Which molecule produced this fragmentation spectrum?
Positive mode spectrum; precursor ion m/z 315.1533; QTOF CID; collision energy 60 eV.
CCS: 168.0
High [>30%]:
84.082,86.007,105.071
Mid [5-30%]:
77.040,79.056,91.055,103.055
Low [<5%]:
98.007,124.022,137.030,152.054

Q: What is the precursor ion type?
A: [M+H]+
Q: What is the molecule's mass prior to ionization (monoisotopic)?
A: 314.1453
Q: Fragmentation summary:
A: 105.071 C8H9+; 103.055 C8H7+; 91.055 C7H7+; 86.007 C3H4NS+; 84.082 C5H10N+; 79.056 C6H7+; 77.040 C6H5+
Q: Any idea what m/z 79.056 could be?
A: C6H7+
Q: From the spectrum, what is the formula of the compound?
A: C18H22N2OS
Q: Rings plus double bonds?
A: 9
Q: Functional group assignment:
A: amide, benzene ring, piperidine, thiazole
Q: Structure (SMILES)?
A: CC(CC(=O)N1CCCCC1c1nccs1)c1ccccc1
